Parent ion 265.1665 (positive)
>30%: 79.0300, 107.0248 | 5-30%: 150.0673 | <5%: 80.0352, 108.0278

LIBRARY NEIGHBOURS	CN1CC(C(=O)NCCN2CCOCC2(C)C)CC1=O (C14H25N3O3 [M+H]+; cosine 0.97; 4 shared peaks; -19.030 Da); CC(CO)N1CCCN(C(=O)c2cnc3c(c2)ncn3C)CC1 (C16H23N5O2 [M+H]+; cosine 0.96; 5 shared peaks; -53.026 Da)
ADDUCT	[M+H]+
FORMULA	C13H20N4O2
FRAGMENTS	150.0673 C7H8N3O+, 107.0248 C5H3N2O+, 79.0300 C4H3N2+
RDBE	6
SMILES	CC1(C)COCCN1CCNC(=O)c1cncnc1
INSTRUMENT	Bruker timsTOF Pro 2
COLLISION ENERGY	60 eV
CCS	161.8
